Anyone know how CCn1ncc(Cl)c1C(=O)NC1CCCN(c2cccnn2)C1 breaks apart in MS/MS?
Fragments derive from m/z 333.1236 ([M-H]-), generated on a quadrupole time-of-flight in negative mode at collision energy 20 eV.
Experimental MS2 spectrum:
Strong (over 30%) | 100.992 [C3H2ClN2-]	129.022 [C5H6ClN2-]	333.124 [C15H18ClN6O-]
Medium (5 to 30%) | 102.012	203.094 [C10H11N4O-]
